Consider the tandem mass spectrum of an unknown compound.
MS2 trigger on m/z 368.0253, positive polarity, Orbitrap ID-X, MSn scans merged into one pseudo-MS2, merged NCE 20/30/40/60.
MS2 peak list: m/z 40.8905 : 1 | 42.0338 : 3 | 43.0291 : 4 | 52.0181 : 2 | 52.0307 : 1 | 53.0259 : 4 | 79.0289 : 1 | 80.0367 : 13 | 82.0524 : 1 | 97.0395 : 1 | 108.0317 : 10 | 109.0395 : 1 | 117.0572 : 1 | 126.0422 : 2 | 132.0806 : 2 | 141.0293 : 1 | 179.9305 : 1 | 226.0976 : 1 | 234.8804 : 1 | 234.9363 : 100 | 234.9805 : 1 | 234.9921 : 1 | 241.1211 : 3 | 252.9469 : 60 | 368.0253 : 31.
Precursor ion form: [M+H]+. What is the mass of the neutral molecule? 367.0182. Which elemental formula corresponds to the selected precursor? C14H15IN3O+. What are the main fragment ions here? 241.1211 C14H15N3O+; 234.9363 C5H4IN2O+; 108.0317 C5H4N2O+; 80.0367 C4H4N2+; 53.0259 C3H3N+. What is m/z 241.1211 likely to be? C14H15N3O+. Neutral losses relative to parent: I (an iodine radical) to 241.1211. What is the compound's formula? C14H14IN3O. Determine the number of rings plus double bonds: 9. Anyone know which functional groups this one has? amide; benzene ring; pyrazole. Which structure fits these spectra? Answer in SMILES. CC1Cc2ccccc2N1C(=O)c1nn(C)cc1I.
